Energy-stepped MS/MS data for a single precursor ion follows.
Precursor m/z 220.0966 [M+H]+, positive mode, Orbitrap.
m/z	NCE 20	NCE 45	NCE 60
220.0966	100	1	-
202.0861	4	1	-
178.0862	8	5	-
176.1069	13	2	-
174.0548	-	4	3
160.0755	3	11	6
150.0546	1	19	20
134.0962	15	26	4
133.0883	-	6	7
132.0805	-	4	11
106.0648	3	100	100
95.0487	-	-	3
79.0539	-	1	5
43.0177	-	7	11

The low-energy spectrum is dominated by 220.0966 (C12H14NO3+), the high-energy spectrum by 106.0648 (C7H8N+).
Fragmentation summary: 176.1069 C11H14NO+, 160.0755 C10H10NO+, 150.0546 C8H8NO2+, 134.0962 C9H12N+, 132.0805 C9H10N+, 106.0648 C7H8N+, 43.0177 C2H3O+. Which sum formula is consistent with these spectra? C12H13NO3. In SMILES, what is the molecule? CC(=O)N1CCCc2cc(C(=O)O)ccc21.
